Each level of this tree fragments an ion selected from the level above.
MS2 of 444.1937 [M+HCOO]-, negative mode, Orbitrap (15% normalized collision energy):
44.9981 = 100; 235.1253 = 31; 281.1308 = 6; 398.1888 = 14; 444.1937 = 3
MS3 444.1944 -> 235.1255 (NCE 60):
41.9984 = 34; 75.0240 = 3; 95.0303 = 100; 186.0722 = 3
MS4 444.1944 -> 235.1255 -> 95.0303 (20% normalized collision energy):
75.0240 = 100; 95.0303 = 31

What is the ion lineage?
C23H27FN3O5- -(C10H11NO4)-> C13H16FN2O- -(C7H12N2O)-> C6H4F-
{"formula": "C22H26FN3O3", "smiles": "COc1cccc(CNC(=O)N2CCC(C(=O)NCc3ccc(F)cc3)CC2)c1"}
